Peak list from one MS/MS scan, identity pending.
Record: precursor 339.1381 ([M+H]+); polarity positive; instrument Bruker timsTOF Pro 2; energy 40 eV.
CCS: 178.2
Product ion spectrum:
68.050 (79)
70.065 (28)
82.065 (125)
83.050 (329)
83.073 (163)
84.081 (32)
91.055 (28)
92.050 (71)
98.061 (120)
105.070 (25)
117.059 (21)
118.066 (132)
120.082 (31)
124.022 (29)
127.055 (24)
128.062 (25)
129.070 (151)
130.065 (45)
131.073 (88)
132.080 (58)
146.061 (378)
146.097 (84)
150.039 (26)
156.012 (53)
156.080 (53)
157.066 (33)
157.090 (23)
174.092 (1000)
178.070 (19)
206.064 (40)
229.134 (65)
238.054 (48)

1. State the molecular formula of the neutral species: C16H22N2O4S
2. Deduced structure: O=C(Nc1cccc(S(=O)(=O)N2CCCC(O)C2)c1)C1CCC1
